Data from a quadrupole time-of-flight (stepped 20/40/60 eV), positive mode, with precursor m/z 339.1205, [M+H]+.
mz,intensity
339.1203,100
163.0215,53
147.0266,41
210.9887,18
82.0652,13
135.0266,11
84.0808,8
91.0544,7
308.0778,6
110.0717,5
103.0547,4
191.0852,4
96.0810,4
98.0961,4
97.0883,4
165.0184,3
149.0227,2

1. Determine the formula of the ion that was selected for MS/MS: C16H23N2O2S2+
2. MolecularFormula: C16H22N2O2S2
3. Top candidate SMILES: CNCC1CCCN(S(=O)(=O)c2c(C)sc3ccccc23)C1
